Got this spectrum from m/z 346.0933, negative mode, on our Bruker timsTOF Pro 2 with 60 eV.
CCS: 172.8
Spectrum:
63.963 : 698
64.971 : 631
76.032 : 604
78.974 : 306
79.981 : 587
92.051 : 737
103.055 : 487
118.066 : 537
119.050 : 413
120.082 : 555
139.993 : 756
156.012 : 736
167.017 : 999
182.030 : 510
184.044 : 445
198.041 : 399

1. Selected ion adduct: [M-H]-
2. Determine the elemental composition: C15H19F2NO4S
3. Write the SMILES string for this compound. CC1(C)C(CNS(=O)(=O)c2ccc(CCC(=O)O)cc2)C1(F)F
4. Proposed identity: 3-(4-{[(2,2-difluoro-3,3-dimethylcyclopropyl)methyl]sulfamoyl}phenyl)propanoic acid
